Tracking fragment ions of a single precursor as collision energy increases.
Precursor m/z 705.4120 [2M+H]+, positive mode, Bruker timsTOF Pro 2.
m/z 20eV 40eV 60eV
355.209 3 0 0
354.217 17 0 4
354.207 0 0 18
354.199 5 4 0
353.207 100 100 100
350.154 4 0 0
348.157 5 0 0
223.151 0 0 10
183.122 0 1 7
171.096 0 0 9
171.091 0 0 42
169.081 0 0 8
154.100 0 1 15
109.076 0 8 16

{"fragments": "353.207 C19H25N6O+, 171.091 C11H11N2+, 154.100 C7H12N3O+, 109.076 C6H9N2+", "formula": "C19H24N6O", "smiles": "CN(C)c1nc(CN(C)C2CCN(c3ccc(C#N)cc3)C2)cc(=O)[nH]1", "name": "4-[3-({[2-(dimethylamino)-6-oxo-1,6-dihydropyrimidin-4-yl]methyl}(methyl)amino)pyrrolidin-1-yl]benzonitrile"}
